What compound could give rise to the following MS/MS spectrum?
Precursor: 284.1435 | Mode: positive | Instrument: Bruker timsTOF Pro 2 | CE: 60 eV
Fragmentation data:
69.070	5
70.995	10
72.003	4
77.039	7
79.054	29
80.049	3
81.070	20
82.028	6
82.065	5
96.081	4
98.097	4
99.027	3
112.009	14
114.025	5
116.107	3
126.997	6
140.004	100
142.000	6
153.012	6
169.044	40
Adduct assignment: [M+H]+
Deduce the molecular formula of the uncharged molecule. C13H21N3O2S
Which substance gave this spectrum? 4-(hydroxymethyl)-N-(4-propyl-1,3-thiazol-2-yl)piperidine-1-carboxamide
Connectivity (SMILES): C(C)Cc1csc(NC(=O)N2CCC(CO)CC2)n1
